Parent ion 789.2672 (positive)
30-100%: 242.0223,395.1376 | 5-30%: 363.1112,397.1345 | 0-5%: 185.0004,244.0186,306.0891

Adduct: [2M+H]+
Formula: C19H23ClN2O5
Smiles: COc1cc(C(=O)N2CC3CC4CC3C2C4OC)cc(Cl)c1OCC(N)=O
Instrument: Bruker timsTOF Pro 2
Collision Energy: 20/40/60 eV combined
Ccs: 262.1
